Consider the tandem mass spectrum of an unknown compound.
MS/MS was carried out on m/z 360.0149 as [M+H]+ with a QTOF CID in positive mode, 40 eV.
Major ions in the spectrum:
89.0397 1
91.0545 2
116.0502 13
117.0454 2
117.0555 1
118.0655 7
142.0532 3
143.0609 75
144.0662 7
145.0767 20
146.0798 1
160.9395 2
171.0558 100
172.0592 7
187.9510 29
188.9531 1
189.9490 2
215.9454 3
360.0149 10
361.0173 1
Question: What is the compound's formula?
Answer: C16H11BrFN3O
Question: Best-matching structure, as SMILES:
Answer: O=C(Nc1ccc(Br)cc1F)c1cccc(-n2cccn2)c1
Question: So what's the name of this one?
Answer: N-(4-bromo-2-fluorophenyl)-3-(1H-pyrazol-1-yl)benzamide
